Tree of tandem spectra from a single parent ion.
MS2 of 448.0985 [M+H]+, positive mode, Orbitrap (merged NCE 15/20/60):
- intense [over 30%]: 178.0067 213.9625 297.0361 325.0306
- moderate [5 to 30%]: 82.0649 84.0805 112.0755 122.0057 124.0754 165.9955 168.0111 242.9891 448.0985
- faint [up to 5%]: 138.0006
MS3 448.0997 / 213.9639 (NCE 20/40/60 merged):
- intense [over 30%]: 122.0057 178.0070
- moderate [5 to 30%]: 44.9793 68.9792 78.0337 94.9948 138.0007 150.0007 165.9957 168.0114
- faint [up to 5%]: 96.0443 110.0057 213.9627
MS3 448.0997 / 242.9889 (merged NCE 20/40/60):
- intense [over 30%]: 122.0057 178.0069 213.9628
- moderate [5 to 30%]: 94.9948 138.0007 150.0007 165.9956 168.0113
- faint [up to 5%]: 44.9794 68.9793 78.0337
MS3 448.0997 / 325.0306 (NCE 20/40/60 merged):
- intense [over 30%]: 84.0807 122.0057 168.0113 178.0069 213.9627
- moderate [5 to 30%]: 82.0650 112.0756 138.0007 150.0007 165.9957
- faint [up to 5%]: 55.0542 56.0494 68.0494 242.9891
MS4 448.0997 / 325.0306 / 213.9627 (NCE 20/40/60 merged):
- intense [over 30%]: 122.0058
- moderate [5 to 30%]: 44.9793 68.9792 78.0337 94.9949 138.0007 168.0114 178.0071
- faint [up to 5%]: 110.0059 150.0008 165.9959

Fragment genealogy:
C20H22N3O5S2+, minus C13H18N2O2 gives C7H4NO3S2+
C20H22N3O5S2+, minus C12H15NO2 gives C8H7N2O3S2+
C20H22N3O5S2+, minus C7H9NO gives C13H13N2O4S2+, minus C6H9NO gives C7H4NO3S2+
Neutral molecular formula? C20H21N3O5S2. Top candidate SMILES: c12ccc(S(=O)(=O)N3CCC(C(=O)Nc4cccc(OC)c4)CC3)cc1sc(=O)[nH]2. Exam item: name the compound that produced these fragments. N-(3-methoxyphenyl)-1-[(2-oxo-2,3-dihydro-1,3-benzothiazol-6-yl)sulfonyl]piperidine-4-carboxamide.
